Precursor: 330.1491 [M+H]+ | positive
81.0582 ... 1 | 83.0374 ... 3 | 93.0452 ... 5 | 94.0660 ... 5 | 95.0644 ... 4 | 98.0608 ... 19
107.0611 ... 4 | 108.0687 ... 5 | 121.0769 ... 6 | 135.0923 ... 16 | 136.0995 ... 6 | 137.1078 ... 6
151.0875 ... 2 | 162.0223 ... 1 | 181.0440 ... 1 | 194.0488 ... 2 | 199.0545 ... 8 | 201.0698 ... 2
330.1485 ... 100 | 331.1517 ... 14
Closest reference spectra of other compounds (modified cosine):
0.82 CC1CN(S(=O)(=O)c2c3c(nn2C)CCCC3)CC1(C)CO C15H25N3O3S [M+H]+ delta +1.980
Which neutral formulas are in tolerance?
C14H23N3O4S (+2.7 ppm), C17H19F4NO (+4.7 ppm), C12H26ClFN3O2P (-5.2 ppm), C15H16FN7O (+5.4 ppm), C16H24ClNO4 (+7.4 ppm); 47 CHNOPSFCl formulas within 10 ppm
Deduce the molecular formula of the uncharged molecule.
C14H23N3O4S
Best-matching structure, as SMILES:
COC1CN(S(=O)(=O)c2c3c(nn2C)CCCC3)CC1OC
MS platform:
Bruker timsTOF Pro 2
Energy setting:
20/40/60 eV combined
CCS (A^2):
169.7
